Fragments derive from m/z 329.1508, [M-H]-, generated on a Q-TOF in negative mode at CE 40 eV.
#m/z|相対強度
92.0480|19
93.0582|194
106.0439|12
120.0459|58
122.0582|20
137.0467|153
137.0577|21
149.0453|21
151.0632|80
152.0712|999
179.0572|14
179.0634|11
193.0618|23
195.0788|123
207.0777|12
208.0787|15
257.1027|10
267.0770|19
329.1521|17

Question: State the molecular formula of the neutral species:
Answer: C18H22N2O4
Question: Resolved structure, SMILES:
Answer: c1ccc(OC)c(CCNC(=O)c2c(C)[nH]c(C(=O)OC)c2C)c1
